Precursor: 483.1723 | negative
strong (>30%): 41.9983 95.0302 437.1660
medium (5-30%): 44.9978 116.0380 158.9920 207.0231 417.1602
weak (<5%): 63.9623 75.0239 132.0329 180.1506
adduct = [M+HCOO]-
formula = C20H27FN4O4S
precursor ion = C21H28FN4O6S-
fragments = 437.1660 C20H26FN4O4S-; 417.1602 C20H25N4O4S-; 207.0231 C9H7N2O2S-; 158.9920 C6H4FO2S-; 95.0302 C6H4F-; 63.9623 O2S-; 41.9983 CNO-
groups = amide, sulfone, tertiary amine, benzene ring, piperidine, aryl fluoride
smiles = CC1CCCN(CCCNC(=O)c2nc(CCS(=O)(=O)c3ccc(F)cc3)no2)C1
name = 3-[2-(4-FLUOROBENZENESULFONYL)ETHYL]-N-[3-(3-METHYLPIPERIDIN-1-YL)PROPYL]-1,2,4-OXADIAZOLE-5-CARBOXAMIDE
instrument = Orbitrap ID-X, MSn scans merged into one pseudo-MS2
collision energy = merged NCE 15/20/40/60
